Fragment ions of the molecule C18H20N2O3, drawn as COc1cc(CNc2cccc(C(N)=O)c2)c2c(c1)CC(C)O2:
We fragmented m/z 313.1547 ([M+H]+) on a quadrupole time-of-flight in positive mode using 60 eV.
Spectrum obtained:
strong (>30%): 106.066 [C7H8N+] 131.061 [C8H7N2+]
medium (5-30%): 77.039 [C6H5+] 91.055 [C7H7+] 92.050 [C6H6N+] 94.066 [C6H8N+] 104.050 [C7H6N+] 115.055 [C9H7+] 117.070 [C9H9+] 120.046 [C7H6NO+] 132.044 [C8H6NO+] 149.071 [C8H9N2O+] 165.070 191.084 193.089 [C14H11N+] 196.076 [C13H10NO+]
Collision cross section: 172.2
